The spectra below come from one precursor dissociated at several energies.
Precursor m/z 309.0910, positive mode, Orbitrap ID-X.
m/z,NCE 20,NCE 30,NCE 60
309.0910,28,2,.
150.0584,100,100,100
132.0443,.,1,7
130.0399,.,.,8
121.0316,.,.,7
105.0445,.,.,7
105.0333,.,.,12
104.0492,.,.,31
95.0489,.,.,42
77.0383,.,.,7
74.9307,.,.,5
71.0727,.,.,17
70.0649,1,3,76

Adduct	[M+H]+
Fragments	150.0584 C5H12NO2S+, 104.0492 C7H6N+, 95.0489 C6H7O+, 71.0727 C4H9N+, 70.0649 C4H8N+
Formula	C14H16N2O4S
Name	2-(1,2-benzoxazol-3-yl)-1-(3-methanesulfonylpyrrolidin-1-yl)ethan-1-one
Smiles	CS(=O)(=O)C1CCN(C(=O)Cc2noc3ccccc23)C1
